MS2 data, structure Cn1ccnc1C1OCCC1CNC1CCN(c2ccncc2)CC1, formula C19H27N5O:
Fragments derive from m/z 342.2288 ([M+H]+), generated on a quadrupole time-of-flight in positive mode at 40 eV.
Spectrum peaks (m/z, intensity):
strong (>30%): 161.108 [C10H13N2+] 153.102 [C8H13N2O+] 133.077 [C8H9N2+]
medium (5-30%): 342.230 [C19H28N5O+] 193.141 190.134 [C11H16N3+] 176.121 [C10H14N3+] 135.092 [C8H11N2+] 126.037 123.090 122.084 [C7H10N2+] 107.060 [C6H7N2+]
CCS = 184.9
